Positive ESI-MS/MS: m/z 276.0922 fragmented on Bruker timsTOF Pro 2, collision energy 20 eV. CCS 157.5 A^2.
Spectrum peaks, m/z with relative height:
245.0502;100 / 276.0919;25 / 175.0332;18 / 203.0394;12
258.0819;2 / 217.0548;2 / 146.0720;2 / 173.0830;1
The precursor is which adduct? [M+H]+
From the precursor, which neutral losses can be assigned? CH5N (methylamine) to 245.0502
Assigned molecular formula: C12H13N5OS
Proposed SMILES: CNC(=O)CSc1nnc2n(C)c3ccccc3n12
